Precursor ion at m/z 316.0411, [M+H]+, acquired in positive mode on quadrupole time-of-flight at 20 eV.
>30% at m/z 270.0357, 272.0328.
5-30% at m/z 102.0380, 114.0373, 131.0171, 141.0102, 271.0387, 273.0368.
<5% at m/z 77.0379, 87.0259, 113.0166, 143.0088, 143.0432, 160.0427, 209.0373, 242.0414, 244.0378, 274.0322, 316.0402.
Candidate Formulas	C13H14ClNO4S (+2.0 ppm), C11H13N3O4S2 (-2.9 ppm), C9H14ClNO9 (-6.0 ppm); 76 CHNOPSFCl formulas within 10 ppm
Formula	C13H14ClNO4S
Fragments	270.0357 C12H13ClNO2S+, 141.0102 C7H6ClO+, 131.0171 C5H7O2S+, 114.0373 C5H8NS+, 102.0380 C4H8NS+
Smiles	O=C(COc1ccccc1Cl)NC1(C(=O)O)CCSC1
